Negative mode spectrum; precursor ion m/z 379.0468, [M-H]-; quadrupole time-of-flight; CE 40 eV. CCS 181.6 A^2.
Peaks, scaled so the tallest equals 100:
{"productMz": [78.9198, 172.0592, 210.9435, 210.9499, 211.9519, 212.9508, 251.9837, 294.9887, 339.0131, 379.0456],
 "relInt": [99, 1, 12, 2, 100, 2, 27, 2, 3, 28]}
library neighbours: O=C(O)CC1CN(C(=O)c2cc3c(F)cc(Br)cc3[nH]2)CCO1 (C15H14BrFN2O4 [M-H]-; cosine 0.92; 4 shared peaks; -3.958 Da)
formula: C17H18BrFN2O2
fragments: 211.9519 C8H4BrFN-, 210.9435 C8H3BrFN-, 78.9198 Br-
diagnostic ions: 78.9198 = bromide
smiles: O=C(c1cc2c(F)cc(Br)cc2[nH]1)N(CC1CCOC1)C1CC1
